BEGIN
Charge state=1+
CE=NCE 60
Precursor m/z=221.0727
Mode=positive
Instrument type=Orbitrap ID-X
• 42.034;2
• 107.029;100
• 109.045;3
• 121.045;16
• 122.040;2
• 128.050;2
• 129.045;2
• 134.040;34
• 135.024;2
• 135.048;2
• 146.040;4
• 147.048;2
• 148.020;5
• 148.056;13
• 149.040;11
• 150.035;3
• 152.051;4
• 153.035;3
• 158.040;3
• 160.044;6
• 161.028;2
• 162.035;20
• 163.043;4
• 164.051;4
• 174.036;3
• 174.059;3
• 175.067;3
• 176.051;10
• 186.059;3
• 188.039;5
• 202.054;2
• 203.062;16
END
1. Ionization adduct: [M+H]+
2. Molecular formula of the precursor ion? C11H10FN2O2+
3. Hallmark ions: 109.045 = fluorobenzyl
4. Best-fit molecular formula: C11H9FN2O2
5. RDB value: 8
6. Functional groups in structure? carboxylic acid; benzene ring; imidazole; aryl fluoride
7. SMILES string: Cn1cncc1-c1cc(F)ccc1C(=O)O
